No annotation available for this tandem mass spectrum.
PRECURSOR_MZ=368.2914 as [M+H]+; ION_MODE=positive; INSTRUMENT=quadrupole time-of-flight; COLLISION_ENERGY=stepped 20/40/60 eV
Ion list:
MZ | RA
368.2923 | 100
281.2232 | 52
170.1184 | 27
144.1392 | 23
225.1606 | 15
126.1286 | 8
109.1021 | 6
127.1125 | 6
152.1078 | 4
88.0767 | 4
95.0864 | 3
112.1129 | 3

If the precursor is [M+H]+, then M = 368.2914 - 1.0073 = 367.2841 Da.
Searched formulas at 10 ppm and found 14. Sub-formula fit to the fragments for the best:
C13H37N9OS -0.1 ppm, 91%
C20H37N3O3 +1.7 ppm, 100%
C14H38N7O2P +4.5 ppm, 63%
C16H33N9O +9.0 ppm, 82%
Formula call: C20H37N3O3 | +1.7 ppm | RDBE 4
Interpreting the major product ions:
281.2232 C16H29N2O2+, loss of morpholine (C4H9NO)
225.1606 C12H21N2O2+, loss of C8H17NO
170.1184 C9H16NO2+, loss of C11H22N2O
144.1392 C8H18NO+, loss of C12H20N2O2
127.1125 C8H15O+, loss of C12H23N3O2
126.1286 C8H16N+, loss of C12H22N2O3
109.1021 C8H13+, loss of C12H25N3O3
Bond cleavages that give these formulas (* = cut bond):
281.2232 *C1(CNC(=O)N2CCC(CO)(CCC)C2)CCCCC1
225.1606 *C(=O)NCC1(N2CCOCC2)CCCCC1
170.1184 *C(=O)N1CCC(CO)(CCC)C1
144.1392 *N1CCC(CO)(CCC)C1
Output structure CCCC1(CO)CCN(C(=O)NCC2(N3CCOCC3)CCCCC2)C1, formula C20H37N3O3.
